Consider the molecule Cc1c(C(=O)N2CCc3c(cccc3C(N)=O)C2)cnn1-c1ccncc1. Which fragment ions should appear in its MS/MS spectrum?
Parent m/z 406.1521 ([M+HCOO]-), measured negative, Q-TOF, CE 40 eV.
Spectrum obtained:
93.044|0.35 = C5H5N2-
158.063|0.60 = C10H8NO-
158.073|1.00 = C9H8N3-
161.162|0.02
173.072|0.13 = C10H9N2O-
183.063|0.13
201.072|0.10
360.147|0.16 = C20H18N5O2-
